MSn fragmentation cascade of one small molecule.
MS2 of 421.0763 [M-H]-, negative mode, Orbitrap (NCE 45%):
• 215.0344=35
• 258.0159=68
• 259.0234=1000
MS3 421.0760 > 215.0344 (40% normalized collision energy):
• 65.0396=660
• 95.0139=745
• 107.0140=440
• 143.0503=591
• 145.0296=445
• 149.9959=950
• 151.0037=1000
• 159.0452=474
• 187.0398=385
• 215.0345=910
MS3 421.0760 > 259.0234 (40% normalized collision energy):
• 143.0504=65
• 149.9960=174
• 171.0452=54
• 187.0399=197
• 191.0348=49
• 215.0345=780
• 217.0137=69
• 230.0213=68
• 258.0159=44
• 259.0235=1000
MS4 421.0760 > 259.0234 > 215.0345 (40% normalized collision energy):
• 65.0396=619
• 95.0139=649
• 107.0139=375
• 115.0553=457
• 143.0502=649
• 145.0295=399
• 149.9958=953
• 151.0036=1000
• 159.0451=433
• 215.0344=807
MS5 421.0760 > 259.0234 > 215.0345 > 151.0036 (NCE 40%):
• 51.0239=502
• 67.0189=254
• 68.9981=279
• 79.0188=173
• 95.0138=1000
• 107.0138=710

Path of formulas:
C19H17O11- -(C7H10O7)-> C12H7O4-
C19H17O11- -(C6H10O5)-> C13H7O6- -(CO2)-> C12H7O4-
- Elemental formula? C19H18O11
- What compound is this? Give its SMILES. O=c1c2c(O)cc(OC3OC(CO)C(O)C(O)C3O)cc2oc2c(O)ccc(O)c12
